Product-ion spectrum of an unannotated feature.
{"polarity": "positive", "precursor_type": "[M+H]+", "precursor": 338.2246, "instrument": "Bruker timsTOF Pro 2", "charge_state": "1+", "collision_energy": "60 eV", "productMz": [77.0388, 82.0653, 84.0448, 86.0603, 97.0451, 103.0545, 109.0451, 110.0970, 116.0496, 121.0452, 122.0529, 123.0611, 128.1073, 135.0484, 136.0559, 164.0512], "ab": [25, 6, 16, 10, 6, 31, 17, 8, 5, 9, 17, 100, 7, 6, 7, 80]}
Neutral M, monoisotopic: 337.2166
Peak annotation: 164.0512 C9H7FNO+; 123.0611 C8H8F+; 103.0545 C8H7+
Seeing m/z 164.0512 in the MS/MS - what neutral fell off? C9H22N2O
What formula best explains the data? C18H28FN3O2
What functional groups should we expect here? tertiary amine, urea, benzene ring, morpholine, aryl fluoride
Common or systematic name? N-({3-[(dimethylamino)methyl]-4-fluorophenyl}methyl)-2-ethyl-6-methylmorpholine-4-carboxamide
SMILES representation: CCC1CN(C(=O)NCc2ccc(F)c(CN(C)C)c2)CC(C)O1
